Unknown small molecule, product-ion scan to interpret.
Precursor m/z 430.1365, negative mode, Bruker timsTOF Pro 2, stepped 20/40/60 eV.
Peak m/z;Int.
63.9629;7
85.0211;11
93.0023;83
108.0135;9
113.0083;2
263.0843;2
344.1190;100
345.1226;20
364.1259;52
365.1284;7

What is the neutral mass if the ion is [M+HCOO]-? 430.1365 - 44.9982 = 385.1383 Da.
At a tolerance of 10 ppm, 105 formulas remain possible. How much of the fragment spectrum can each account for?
C16H21F2N5O2S -0.3 ppm, 100%
C11H22ClF2N9S +1.9 ppm, 100%
C19H20FN5OS +2.7 ppm, 100%
C12H28N5O3PS2 +3.1 ppm, 100%
C11H21F6N5OS +3.1 ppm, 100%
The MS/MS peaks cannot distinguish C16H21F2N5O2S from C11H22ClF2N9S. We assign C16H21F2N5O2S (-0.3 ppm error, RDBE 8).
Peak-by-peak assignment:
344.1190 C16H18N5O2S-, loss of CH4F2O2
93.0023 C2H5O2S-, loss of C15H17F2N5O2
63.9629 O2S-, loss of C17H22F2N5O2
Rough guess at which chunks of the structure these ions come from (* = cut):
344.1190 *C(*)Cn1ncnc1CNc1cccc2c1CCN(S(=O)(=O)CC)C2
93.0023 *S(=O)(=O)CC
Conclusion: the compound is CCS(=O)(=O)N1CCc2c(cccc2NCc2ncnn2CC(F)F)C1, formula C16H21F2N5O2S.
